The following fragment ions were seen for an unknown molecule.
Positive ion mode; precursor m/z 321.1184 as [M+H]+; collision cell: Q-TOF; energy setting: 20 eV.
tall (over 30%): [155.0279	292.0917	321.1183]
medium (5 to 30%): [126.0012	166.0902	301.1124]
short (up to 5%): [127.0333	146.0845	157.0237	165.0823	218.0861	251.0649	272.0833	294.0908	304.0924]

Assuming [M+H]+, what neutral mass results? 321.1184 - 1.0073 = 320.1111 Da.
Within 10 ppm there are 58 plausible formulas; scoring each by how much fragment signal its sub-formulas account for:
C7H19ClF2N8S +0.4 ppm, 93%
C11H20ClF3N2O3 -1.0 ppm, 75%
C15H17FN4OS +1.3 ppm, 97%
C12H18F2N4O2S -2.3 ppm, 96%
C14H19ClF2N2O2 +2.5 ppm, 88%
Top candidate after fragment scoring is C15H17FN4OS at +1.3 ppm with RDBE 9.
Sub-formulas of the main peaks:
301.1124 C15H17N4OS+, loss of hydrogen fluoride (FH)
292.0917 C14H15FN3OS+, loss of CH3N
166.0902 C9H11FN2+, loss of C6H7N2OS
155.0279 C6H7N2OS+, loss of C9H11FN2
126.0012 C5H4NOS+, loss of C10H14FN3
Structure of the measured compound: 2-[4-(6-fluoro-4-methyl-1,2,3,4-tetrahydroquinoxaline-1-carbonyl)-1,3-thiazol-2-yl]ethan-1-amine, C15H17FN4OS, CN1CCN(C(=O)c2csc(CCN)n2)c2ccc(F)cc21.
